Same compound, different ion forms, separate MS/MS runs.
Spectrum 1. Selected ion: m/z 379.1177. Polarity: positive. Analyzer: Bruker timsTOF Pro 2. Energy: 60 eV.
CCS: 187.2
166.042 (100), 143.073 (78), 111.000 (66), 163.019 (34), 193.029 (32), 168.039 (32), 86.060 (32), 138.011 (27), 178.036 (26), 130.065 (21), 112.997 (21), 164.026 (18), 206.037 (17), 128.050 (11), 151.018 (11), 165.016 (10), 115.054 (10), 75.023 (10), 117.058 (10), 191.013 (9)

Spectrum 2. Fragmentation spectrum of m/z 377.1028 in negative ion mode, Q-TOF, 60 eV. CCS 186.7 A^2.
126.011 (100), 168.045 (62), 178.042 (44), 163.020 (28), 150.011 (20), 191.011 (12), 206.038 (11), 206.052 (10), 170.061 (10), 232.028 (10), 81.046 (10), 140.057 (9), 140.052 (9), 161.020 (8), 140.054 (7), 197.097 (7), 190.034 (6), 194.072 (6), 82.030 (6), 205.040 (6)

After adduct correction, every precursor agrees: 378.1104 from 379.1177 as [M+H]+, 378.1101 from 377.1028 as [M-H]-.
Formula: C17H19ClN4O4
Fragments: from the [M-H]- precursor, 232.028 C11H7ClN3O-; 206.052 C10H9ClN3-; 190.034 C10H7ClN2-; 82.030 C4H4NO-; 81.046 C4H5N2-
Smiles: CCc1c(C(=O)N2CCOC(CC(=O)O)C2)nnn1-c1cccc(Cl)c1
